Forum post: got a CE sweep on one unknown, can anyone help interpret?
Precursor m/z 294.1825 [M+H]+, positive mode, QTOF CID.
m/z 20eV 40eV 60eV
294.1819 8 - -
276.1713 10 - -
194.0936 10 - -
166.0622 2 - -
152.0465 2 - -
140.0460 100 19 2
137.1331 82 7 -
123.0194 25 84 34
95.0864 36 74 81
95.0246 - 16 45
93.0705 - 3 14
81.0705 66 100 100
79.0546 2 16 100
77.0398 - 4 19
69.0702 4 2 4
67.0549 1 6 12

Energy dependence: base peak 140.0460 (C5H6N3O2+) at low CE -> 79.0546 (C6H7+) at high CE.
Question: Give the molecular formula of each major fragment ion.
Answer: 276.1713 C15H22N3O2+; 194.0936 C9H12N3O2+; 140.0460 C5H6N3O2+; 137.1331 C10H17+; 123.0194 C5H3N2O2+; 95.0864 C7H11+; 95.0246 C4H3N2O+; 93.0705 C7H9+
Question: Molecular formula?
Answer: C15H23N3O3
Question: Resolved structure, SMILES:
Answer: CC(C)C(NC(=O)c1ccc(=O)[nH]n1)C1(CO)CCCC1
